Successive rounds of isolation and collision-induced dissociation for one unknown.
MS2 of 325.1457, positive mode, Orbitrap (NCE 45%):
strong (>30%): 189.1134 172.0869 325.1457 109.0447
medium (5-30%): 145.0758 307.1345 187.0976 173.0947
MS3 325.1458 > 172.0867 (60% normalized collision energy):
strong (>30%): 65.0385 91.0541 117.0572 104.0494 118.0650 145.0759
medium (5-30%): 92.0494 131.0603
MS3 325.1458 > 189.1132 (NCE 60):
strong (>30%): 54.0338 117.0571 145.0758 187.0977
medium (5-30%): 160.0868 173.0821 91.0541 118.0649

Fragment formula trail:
C18H18FN4O+ -(C8H8FNO)-> C10H10N3+
C18H18FN4O+ -(C8H5FO)-> C10H13N4+
- What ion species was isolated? [M+H]+
- So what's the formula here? C18H17FN4O
- Putative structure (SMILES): Cn1nccc1-c1cncc(CNC(=O)Cc2ccc(F)cc2)c1
